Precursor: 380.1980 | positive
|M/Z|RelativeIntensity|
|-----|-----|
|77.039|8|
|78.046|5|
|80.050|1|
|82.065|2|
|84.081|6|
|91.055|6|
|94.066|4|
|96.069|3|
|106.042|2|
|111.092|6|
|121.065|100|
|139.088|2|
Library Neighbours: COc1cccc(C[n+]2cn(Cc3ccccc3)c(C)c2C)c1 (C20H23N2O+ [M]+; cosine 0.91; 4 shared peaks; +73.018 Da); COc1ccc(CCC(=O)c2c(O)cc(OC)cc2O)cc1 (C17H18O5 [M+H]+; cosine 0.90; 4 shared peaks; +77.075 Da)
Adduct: [M+H]+
Formula: C22H25N3O3
Fragments: 121.065 C8H9O+, 111.092 C6H11N2+, 91.055 C7H7+, 78.046 C6H6+, 77.039 C6H5+
Diagnostic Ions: 121.065 = methoxybenzyl, 91.055 = benzyl/tropylium, 77.039 = phenyl
Rdbe: 12
Smiles: COc1ccc(CC(=O)Nc2c(C(C)C)n(C)n(-c3ccccc3)c2=O)cc1
Instrument: Bruker timsTOF Pro 2
Collision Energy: 60 eV
Ccs: 191.6
